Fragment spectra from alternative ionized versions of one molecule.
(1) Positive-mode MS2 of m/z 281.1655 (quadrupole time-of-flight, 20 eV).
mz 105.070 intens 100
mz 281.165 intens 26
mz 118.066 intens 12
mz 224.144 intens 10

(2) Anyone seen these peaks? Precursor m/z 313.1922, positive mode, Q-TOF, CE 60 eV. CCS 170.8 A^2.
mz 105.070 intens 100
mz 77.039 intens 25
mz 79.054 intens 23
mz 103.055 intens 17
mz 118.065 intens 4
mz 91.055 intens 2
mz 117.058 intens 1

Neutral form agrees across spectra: 312.1844 from 281.1655 as [M+H-CH3OH]+; 312.1849 from 313.1922 as [M+H]+.
Identify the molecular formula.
C19H24N2O2
MS2 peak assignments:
from the [M+H-CH3OH]+ precursor, 118.066 C8H8N+; 105.070 C8H9+
2D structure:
COCc1ccccc1CNC(=O)N(C)Cc1ccccc1C
